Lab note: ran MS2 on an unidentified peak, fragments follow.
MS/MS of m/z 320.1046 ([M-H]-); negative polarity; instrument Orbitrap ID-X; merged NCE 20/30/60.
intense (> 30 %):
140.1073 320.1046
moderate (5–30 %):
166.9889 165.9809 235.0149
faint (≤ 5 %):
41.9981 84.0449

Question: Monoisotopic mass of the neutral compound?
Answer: 321.1123
Question: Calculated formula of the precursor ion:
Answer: C13H17F3N3OS-
Question: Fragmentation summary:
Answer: 166.9889 C4H2F3N2S-, 165.9809 C4HF3N2S-, 140.1073 C8H14NO-
Question: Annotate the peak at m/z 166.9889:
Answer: C4H2F3N2S-
Question: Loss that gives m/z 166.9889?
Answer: C9H15NO
Question: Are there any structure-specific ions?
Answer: 41.9981 = cyanate
Question: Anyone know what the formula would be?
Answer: C13H18F3N3OS
Question: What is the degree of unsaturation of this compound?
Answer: 5
Question: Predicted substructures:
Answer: amide; aniline nitrogen; pyrrolidine; thiazole; trifluoromethyl
Question: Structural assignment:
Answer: CC(C)(C)NC(=O)C1CCN(c2nc(C(F)(F)F)cs2)C1
